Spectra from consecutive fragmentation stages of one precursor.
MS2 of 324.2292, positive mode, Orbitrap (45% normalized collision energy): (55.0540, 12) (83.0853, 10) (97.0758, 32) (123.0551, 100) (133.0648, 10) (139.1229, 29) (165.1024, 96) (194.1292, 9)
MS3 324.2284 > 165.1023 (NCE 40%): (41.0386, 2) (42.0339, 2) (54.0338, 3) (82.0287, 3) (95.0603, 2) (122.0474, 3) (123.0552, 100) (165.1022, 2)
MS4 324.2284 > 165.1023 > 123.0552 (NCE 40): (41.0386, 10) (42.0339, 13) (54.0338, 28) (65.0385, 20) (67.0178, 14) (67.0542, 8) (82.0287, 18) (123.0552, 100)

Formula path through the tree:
C17H30N3O3+ -(C8H17NO2)-> C9H13N2O+ -(C3H6)-> C6H7N2O+
- Which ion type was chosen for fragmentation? [M+H]+
- Which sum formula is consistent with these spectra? C17H29N3O3
- Output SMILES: CCCn1nc(C)c(C(=O)NCC(CC)(CC)C(=O)OC)c1C
